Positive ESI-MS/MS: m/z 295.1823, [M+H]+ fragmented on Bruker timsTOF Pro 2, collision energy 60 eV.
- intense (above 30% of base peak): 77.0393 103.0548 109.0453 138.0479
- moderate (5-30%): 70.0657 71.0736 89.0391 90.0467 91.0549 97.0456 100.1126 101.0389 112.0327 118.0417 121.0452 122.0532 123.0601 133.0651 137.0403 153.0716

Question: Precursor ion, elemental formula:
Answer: C16H24FN2O2+
Question: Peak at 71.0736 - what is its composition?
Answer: C4H9N+
Question: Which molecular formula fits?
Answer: C16H23FN2O2
Question: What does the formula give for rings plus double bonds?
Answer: 6
Question: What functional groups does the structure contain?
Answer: methoxy; urea; benzene ring; aryl fluoride
Question: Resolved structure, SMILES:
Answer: COc1cc(CCNC(=O)N(C)C(C)C2CC2)ccc1F
